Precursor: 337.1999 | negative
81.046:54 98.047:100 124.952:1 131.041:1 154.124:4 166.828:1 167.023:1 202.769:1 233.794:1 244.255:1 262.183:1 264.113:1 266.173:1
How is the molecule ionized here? [M+HCOO]-. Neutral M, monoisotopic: 292.2012. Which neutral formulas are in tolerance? C16H27F3O (+1.0 ppm), C14H24N6O (+1.8 ppm), C13H29ClN4O (-4.4 ppm); 12 CHNOPSFCl formulas within 10 ppm. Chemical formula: C14H24N6O. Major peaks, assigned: 154.124 C9H16NO-, 98.047 C2H4N5-, 81.046 C4H5N2-. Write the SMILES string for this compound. C1CC1n1nnnc1CNC(=O)NC1C(C)CCCC1C. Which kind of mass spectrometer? Bruker timsTOF Pro 2. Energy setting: 60 eV. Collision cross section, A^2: 178.6.
